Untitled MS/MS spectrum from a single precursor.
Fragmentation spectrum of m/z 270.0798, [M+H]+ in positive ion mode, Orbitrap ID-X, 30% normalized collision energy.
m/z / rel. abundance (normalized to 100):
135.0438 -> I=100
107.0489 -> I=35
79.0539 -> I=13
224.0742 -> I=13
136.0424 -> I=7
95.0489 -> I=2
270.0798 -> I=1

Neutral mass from [M+H]+: 270.0798 - 1.0073 = 269.0725 Da.
Elemental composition C12H15NO4S (+1.3 ppm, RDBE 6), picked from 12 formulas within 5 ppm.
Consistent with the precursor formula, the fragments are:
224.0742 C11H14NO2S+, loss of formic acid (or H2O + CO) (CH2O2)
136.0424 C4H10NO2S+, loss of C8H6O2
135.0438 C8H7O2+, loss of C4H9NO2S
107.0489 C7H7O+, loss of C5H9NO3S
79.0539 C6H7+, loss of C6H9NO4S
The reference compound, O=C(O)C(c1ccccc1)N1CCS(=O)(=O)CC1, has the formula C12H15NO4S.
